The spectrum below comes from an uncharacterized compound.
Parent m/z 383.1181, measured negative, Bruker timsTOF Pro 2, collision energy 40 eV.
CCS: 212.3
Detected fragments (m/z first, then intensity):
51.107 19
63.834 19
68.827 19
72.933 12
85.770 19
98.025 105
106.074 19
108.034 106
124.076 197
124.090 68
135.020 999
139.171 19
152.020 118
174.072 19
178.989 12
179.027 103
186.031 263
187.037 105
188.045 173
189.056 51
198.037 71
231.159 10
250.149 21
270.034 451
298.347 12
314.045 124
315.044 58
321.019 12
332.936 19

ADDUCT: [M-H]-
NEUTRAL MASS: 384.1256
FORMULA: C19H20N4O3S
RDBE: 12
GROUPS: amide, pyridine, thiophene
SMILES: O=C(CCc1nnc(-c2ccsc2)o1)Nc1ccc(OC2CCCC2)nc1
